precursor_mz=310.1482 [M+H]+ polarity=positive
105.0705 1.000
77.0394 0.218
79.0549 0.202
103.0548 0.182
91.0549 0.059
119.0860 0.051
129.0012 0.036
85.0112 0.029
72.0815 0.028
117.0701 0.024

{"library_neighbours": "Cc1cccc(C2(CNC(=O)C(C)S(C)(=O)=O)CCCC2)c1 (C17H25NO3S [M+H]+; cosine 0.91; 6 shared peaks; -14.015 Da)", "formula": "C16H23NO3S", "groups": "amide, sulfone, benzene ring", "smiles": "Cc1ccccc1C(C)(C)CNC(=O)C1CCS(=O)(=O)C1", "instrument": "Bruker timsTOF Pro 2", "collision_energy": "60 eV", "ccs": "172.6"}
